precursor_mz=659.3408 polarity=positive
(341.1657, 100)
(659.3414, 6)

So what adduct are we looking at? [2M+Na]+. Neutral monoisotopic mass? 318.1755. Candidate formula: C15H24F2N2O3. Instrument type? Bruker timsTOF Pro 2. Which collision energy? 20 eV. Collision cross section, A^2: 244.3.
